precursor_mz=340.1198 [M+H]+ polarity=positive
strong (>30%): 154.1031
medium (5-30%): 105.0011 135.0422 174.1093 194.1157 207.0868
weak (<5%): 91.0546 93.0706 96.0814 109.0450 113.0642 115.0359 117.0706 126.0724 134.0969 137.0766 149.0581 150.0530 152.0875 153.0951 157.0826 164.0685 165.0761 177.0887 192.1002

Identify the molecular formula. C14H20F3NO3S. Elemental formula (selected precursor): C14H21F3NO3S+. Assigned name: 2-(cyclopropanesulfonyl)-1-[9-(trifluoromethyl)-6-azaspiro[3.5]nonan-6-yl]ethan-1-one. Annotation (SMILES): O=C(CS(=O)(=O)C1CC1)N1CCC(C(F)(F)F)C2(CCC2)C1. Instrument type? Bruker timsTOF Pro 2. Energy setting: 40 eV. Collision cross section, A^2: 169.4.
